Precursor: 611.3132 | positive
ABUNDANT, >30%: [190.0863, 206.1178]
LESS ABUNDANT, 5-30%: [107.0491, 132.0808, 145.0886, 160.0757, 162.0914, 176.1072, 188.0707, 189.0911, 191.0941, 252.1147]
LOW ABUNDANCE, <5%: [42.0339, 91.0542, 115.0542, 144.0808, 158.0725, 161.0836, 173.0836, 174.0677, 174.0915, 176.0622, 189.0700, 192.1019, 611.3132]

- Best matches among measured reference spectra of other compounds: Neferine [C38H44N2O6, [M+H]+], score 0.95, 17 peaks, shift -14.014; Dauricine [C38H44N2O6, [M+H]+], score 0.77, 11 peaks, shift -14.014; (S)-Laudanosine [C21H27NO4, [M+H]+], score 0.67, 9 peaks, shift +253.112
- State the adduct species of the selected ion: [M+H]+
- Formulas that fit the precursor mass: C28H50ClF2N4O2PS (+1.7 ppm), C33H39ClN10 (+1.9 ppm), C37H42N2O6 (+2.7 ppm), C19H48ClN10O8P (-3.8 ppm); 243 CHNOPSFCl formulas within 5 ppm
- Identify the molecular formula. C37H42N2O6
- Write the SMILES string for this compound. COc1cc2c(cc1OC)C(Cc1ccc(O)c(Oc3cc4c(cc3OC)CCN(C)C4Cc3ccc(O)cc3)c1)N(C)CC2
- Name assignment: Liensinine
- Which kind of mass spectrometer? Orbitrap ID-X, MSn scans merged into one pseudo-MS2
- Energy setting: stepped or merged NCE 20/40/45/60
